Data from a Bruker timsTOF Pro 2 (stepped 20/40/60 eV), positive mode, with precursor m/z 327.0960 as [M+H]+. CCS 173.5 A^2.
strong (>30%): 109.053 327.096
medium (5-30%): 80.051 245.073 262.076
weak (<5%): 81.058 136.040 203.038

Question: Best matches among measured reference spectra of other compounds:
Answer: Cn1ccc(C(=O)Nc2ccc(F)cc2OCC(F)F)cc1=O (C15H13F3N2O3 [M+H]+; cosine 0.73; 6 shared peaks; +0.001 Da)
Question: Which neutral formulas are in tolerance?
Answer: C11H15N6O4P (-1.6 ppm), C15H13F3N2O3 (+2.7 ppm), C7H17F3N4O5S (+4.7 ppm), C13H13ClF2N6 (+8.9 ppm); 81 CHNOPSFCl formulas within 10 ppm
Question: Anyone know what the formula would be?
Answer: C15H13F3N2O3
Question: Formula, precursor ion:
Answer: C15H14F3N2O3+
Question: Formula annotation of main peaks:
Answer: 262.076 C13H11FN2O3+; 81.058 C5H7N+
Question: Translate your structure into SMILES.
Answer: Cn1cc(C(=O)Nc2ccc(F)cc2OCC(F)F)ccc1=O
